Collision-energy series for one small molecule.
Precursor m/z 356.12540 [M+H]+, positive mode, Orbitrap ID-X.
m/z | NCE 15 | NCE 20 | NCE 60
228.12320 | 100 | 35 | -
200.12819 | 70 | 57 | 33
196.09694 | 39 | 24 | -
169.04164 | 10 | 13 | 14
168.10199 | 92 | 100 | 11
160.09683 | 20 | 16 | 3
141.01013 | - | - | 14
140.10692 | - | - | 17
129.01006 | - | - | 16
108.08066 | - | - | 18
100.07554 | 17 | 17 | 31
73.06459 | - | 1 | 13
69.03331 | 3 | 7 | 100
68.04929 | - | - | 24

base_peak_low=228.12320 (C11H18NO4+); base_peak_high=69.03331 (C4H5O+)
{"formula": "C17H22ClNO5", "smiles": "COC(=O)C1CC(OC)CN1C(=O)C(C)(C)Oc1ccc(Cl)cc1", "name": "methyl 1-(2-(4-chlorophenoxy)-2-methylpropanoyl)-4-methoxypyrrolidine-2-carboxylate"}
